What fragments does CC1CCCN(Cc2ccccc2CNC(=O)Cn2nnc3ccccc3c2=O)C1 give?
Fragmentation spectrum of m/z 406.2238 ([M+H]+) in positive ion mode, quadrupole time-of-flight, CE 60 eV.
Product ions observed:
m=77.039 i=28
m=103.055 i=18
m=105.034 i=17
m=105.070 i=100
m=118.066 i=42
m=120.081 i=50
m=132.045 i=42
m=146.061 i=39
Collision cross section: 191.9
